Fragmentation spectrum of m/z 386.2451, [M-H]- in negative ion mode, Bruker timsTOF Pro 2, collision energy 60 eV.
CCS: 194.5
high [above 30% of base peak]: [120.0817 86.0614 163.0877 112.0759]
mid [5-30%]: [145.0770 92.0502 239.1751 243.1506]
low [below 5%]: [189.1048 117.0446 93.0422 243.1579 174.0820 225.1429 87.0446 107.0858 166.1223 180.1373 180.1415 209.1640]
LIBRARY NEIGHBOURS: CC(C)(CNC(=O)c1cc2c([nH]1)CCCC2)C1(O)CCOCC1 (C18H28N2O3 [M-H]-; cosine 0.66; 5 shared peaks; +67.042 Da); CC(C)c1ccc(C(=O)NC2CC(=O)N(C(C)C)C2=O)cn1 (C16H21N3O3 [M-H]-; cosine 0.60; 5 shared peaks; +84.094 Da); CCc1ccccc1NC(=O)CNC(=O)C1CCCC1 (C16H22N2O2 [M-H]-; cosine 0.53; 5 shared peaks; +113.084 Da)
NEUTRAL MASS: 387.2522
CANDIDATE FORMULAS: C22H33N3O3 (+0.5 ppm), C19H37ClF3NO (+2.1 ppm), C19H34FN3O4 (-2.5 ppm), C17H34ClN7O (+2.7 ppm), C17H31F2N7O (-8.9 ppm); 31 CHNOPSFCl formulas within 10 ppm
FORMULA: C22H33N3O3
PRECURSOR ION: C22H32N3O3-
GROUPS: amide, piperidine
SMILES: CC(C)C(=O)NC1CCOC2(CCN(C(=O)c3cc4c([nH]3)CCCC4)CC2)C1
